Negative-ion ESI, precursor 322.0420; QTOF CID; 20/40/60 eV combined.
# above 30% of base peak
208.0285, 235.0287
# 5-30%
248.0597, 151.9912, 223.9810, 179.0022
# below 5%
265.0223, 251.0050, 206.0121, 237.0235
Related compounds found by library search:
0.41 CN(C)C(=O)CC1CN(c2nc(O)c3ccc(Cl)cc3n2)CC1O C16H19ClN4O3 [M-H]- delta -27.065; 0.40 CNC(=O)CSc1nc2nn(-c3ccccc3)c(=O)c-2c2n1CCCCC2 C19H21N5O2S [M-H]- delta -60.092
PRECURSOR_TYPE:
[M-H]-
Candidate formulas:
C20H6FN3O (-0.7 ppm), C14H14ClN3O2S (-0.8 ppm), C7H16F2N3O5PS (-7.3 ppm), C17H10ClN3O2 (+9.7 ppm); 86 CHNOPSFCl formulas within 10 ppm
Composition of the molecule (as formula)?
C14H14ClN3O2S
Precursor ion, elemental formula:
C14H13ClN3O2S-
Identify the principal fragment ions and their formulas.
265.0223 C12H10ClN2OS-, 179.0022 C8H4ClN2O-
Which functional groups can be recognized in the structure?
amide; thioether; benzene ring; pyrimidine; aryl chloride
Inferred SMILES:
c1c(Cl)ccc2nc(SCC(=O)NC)n(CC=C)c(=O)c12
